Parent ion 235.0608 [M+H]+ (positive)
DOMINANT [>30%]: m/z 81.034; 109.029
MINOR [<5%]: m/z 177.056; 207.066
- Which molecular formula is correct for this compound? C12H10O5
- Major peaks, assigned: 177.056 C10H9O3+; 109.029 C6H5O2+; 81.034 C5H5O+
- Classification: Organic oxygen compounds / Organooxygen compounds
- Compound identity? Cirsiumaldehyde
- Any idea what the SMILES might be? O=Cc1ccc(COCc2ccc(C=O)o2)o1
- Instrument: Orbitrap ID-X
- Collision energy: NCE 15
